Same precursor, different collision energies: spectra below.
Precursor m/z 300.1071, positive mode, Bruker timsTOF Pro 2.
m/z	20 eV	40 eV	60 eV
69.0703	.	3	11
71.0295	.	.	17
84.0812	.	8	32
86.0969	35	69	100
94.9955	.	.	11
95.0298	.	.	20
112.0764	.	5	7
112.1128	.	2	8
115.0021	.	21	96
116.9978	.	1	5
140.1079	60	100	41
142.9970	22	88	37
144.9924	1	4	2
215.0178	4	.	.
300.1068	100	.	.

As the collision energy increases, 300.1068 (C14H19FNO3S+) gives way to 86.0969 (C5H12N+) as the dominant ion.
So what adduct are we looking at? [M+H]+
Give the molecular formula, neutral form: C14H18FNO3S
Suggested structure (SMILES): C(CC(=O)N1CCCCC1)S(=O)(=O)c1ccccc1F
Identify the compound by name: 3-(2-fluorobenzenesulfonyl)-1-(piperidin-1-yl)propan-1-one
